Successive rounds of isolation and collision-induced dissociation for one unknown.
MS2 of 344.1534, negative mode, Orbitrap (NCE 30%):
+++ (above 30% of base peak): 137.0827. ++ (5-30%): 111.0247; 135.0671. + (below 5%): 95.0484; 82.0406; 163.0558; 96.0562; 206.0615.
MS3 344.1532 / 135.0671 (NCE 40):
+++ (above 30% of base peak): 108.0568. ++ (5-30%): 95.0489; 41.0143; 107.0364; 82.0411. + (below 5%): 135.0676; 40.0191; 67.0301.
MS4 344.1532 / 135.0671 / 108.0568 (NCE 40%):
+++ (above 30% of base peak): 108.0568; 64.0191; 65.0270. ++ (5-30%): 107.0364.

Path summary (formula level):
C17H19FN5O2-, minus C11H12FNO2 gives C6H7N4-, minus CHN gives C5H6N3-
What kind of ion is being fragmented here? [M-H]-
Q: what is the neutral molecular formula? C17H20FN5O2
Structural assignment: Cc1nc2n(n1)CCN(C(=O)NC1CCCOc3cc(F)ccc31)C2
